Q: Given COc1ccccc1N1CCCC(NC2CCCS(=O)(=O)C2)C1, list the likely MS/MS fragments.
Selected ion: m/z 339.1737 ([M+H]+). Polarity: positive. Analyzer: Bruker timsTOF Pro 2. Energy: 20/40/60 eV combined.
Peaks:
[
339.174 24 <C17H27N2O3S+>
190.124 100 <C12H16NO+>
174.092 12 <C11H12NO+>
162.092 16 <C10H12NO+>
160.079 9 <C7H14NOS+>
159.104 5 <C11H13N+>
158.097 2 <C11H12N+>
147.068 7 <C9H9NO+>
146.061 4 <C9H8NO+>
134.061 4 <C8H8NO+>
133.053 4 <C8H7NO+>
131.073 4 <C9H9N+>
130.066 5 <C9H8N+>
120.044 2 <C7H6NO+>
119.037 3 <C7H5NO+>
]
